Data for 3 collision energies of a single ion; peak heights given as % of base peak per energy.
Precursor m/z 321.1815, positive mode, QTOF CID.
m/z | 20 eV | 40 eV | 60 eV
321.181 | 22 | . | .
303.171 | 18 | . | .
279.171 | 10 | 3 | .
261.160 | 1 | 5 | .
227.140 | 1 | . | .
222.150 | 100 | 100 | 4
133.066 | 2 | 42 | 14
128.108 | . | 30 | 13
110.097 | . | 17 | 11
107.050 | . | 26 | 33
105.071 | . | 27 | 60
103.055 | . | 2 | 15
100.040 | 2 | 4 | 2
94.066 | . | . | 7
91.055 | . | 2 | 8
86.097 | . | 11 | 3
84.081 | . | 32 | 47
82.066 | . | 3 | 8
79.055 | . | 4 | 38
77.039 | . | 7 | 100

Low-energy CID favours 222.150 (C13H20NO2+), whereas high-energy CID favours 77.039 (C6H5+).
ADDUCT: [M+H]+
FORMULA: C17H24N2O4
SMILES: CC(=O)NCC(=O)N1CC(COc2ccccc2)OC(C)(C)C1
